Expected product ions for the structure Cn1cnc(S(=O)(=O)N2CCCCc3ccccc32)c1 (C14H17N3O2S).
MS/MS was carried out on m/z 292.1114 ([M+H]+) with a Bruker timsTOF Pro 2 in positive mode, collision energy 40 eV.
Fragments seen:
118.065   25 = C8H8N+
119.073   24 = C8H9N+
132.081   56 = C9H10N+
146.097   40 = C10H12N+
147.105   100 = C10H13N+
Ion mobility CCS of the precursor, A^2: 165.3
